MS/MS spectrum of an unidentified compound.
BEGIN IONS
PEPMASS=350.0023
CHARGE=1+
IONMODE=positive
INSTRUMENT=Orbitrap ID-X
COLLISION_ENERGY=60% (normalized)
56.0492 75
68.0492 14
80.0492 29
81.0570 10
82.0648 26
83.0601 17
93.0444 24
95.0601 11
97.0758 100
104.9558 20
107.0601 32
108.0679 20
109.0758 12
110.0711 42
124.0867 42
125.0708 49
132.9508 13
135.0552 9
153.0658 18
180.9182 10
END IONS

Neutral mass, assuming [M+H]+: 350.0023 - 1.0073 = 348.9950 Da.
Formula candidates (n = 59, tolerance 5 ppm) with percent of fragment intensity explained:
C8H10ClF2N3O6S +1.0 ppm, 98%
C10H12N3O5PS2 -1.6 ppm, 98%
C11H12ClN3O4S2 -2.2 ppm, 98%
C9H12Cl2F2N3O3P -3.2 ppm, 94%
C10H12N3O5PS2 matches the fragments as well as C11H12ClN3O4S2; still, the formula is C11H12ClN3O4S2 (-2.2 ppm, RDBE 7).
Major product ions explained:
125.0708 C6H9N2O+, loss of C5H4ClNO3S2
124.0867 C6H10N3+, loss of C5H3ClO4S2
110.0711 C5H8N3+, loss of C6H5ClO4S2
107.0601 C6H7N2+, loss of C5H6ClNO4S2
97.0758 C5H9N2+, loss of C6H4ClNO4S2
93.0444 C5H5N2+, loss of C6H8ClNO4S2
80.0492 C5H6N+, loss of C6H7ClN2O4S2
Here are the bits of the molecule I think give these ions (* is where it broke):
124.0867 *NC(*)c1cnn(C)c1C
107.0601 *C(*)c1cnn(C)c1C
97.0758 *c1cnn(C)c1C
93.0444 *c1cnn(C)c1C
Compound: c1(C)c(C(NS(=O)(=O)c2ccc(Cl)s2)C(=O)O)cnn1C; Formula: C11H12ClN3O4S2
